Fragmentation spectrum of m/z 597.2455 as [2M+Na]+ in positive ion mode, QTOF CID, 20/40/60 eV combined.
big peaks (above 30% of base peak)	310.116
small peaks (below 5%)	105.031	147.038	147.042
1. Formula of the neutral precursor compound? C15H17N3O3
2. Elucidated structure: C=CCc1ccc(OCC(=O)Nc2cc[nH]n2)c(OC)c1
